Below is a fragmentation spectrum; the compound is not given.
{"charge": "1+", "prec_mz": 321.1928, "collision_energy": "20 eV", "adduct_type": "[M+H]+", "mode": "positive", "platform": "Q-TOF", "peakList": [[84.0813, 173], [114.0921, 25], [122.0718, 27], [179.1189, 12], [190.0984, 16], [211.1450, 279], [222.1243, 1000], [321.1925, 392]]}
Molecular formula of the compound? C16H24N4O3
Give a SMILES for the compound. COC1CC(C(=O)N2CCCC2)N(Cc2noc(C3CC3)n2)C1
